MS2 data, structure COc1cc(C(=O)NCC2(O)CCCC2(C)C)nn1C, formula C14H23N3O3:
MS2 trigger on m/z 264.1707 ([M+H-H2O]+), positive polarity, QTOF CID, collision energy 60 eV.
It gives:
139.051 [1.00] C6H7N2O2+, 124.027 [0.67] C5H4N2O2+, 96.032 [0.19] C4H4N2O+, 81.045 [0.04] C4H5N2+
79.055 [0.03] C6H7+
CCS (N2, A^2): 164.5
